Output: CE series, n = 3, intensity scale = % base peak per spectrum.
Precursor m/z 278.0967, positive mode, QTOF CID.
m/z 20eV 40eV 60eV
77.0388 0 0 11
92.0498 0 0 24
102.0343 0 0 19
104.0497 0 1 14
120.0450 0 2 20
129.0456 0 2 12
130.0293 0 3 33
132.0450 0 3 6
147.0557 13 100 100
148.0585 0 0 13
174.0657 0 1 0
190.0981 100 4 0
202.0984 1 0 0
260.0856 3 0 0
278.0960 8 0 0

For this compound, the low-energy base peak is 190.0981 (C10H12N3O+) and the high-energy base peak is 147.0557 (C8H7N2O+).
Adduct	[M+H]+
Fragments	190.0981 C10H12N3O+, 147.0557 C8H7N2O+, 130.0293 C8H4NO+, 129.0456 C8H5N2+, 77.0388 C6H5+
Formula	C13H15N3O2S
Smiles	CSCC(=O)N(C)Cc1nc2ccccc2c(=O)[nH]1
